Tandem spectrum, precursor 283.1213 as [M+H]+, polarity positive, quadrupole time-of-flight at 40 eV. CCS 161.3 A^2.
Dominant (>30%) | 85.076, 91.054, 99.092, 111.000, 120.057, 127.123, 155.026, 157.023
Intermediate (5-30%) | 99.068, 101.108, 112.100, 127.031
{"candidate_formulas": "C14H19ClN2O2 (+1.8 ppm), C12H18N4O2S (-3.6 ppm), C15H22OS2 (+10.0 ppm); 28 CHNOPSFCl formulas within 10 ppm", "formula": "C14H19ClN2O2", "fragments": "155.026 C8H8ClO+; 91.054 C7H7+; 85.076 C4H9N2+", "smiles": "CC1CN(C(=O)C(C)Oc2ccccc2Cl)CCN1", "name": "2-(2-chlorophenoxy)-1-(3-methylpiperazin-1-yl)propan-1-one"}
